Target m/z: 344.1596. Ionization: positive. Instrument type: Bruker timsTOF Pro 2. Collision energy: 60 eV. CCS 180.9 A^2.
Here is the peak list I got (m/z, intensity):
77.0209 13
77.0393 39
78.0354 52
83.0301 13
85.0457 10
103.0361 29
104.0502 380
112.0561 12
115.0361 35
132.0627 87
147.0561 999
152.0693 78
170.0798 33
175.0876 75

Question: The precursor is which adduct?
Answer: [M+NH4]+
Question: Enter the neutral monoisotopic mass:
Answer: 326.1267
Question: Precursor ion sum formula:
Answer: C18H22N3O4+
Question: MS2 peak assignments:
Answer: 175.0876 C10H11N2O+; 147.0561 C8H7N2O+; 104.0502 C7H6N+
Question: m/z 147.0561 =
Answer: C8H7N2O+
Question: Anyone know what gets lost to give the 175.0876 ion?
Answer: C8H11NO3
Question: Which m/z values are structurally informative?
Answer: 77.0393 = phenyl
Question: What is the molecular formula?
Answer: C18H18N2O4
Question: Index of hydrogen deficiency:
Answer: 11
Question: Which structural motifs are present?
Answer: amide, lactam, methoxy, benzene ring
Question: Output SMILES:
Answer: COc1ccccc1CCNC(=O)c1ccc2c(c1)OCC(=O)N2
